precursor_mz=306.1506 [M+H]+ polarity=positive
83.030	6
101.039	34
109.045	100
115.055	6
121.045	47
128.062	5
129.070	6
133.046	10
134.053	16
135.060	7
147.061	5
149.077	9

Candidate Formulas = C17H20FNO3 (+2.0 ppm), C12H24ClN5S (-2.5 ppm), C10H23N7S2 (-7.6 ppm); 27 CHNOPSFCl formulas within 10 ppm
Formula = C17H20FNO3
Fragments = 149.077 C10H10F+; 147.061 C10H8F+; 135.060 C9H8F+; 134.053 C9H7F+; 133.046 C9H6F+; 129.070 C10H9+; 121.045 C8H6F+; 109.045 C7H6F+
Diagnostic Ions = 109.045 = fluorobenzyl
Smiles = CC1(C(=O)O)CCN(C(=O)C2(c3cccc(F)c3)CCC2)C1
Name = 1-[1-(3-fluorophenyl)cyclobutanecarbonyl]-3-methylpyrrolidine-3-carboxylic acid
Instrument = Bruker timsTOF Pro 2
Collision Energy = 60 eV
Ccs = 166.7
